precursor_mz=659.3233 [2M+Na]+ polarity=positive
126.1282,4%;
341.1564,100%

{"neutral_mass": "318.1667", "formula": "C14H21F3N4O", "smiles": "c1cn(CC(F)(F)F)nc1NC(=O)C(C)N1C(C)CCC1C", "instrument": "Bruker timsTOF Pro 2", "collision_energy": "20/40/60 eV combined", "ccs": "246.8"}
